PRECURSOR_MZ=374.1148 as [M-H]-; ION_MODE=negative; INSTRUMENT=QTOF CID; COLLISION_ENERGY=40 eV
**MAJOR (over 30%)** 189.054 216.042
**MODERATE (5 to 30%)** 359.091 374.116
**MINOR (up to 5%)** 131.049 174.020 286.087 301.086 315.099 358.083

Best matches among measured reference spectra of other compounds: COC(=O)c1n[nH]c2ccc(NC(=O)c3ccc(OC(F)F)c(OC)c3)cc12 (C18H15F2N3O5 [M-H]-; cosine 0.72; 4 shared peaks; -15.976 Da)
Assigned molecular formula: C21H17N3O4
What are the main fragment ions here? 359.091 C20H13N3O4-, 216.042 C10H6N3O3-
What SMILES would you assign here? c1(OC)cc2ccccc2cc1C(=O)Nc1ccc2[nH]nc(C(=O)OC)c2c1
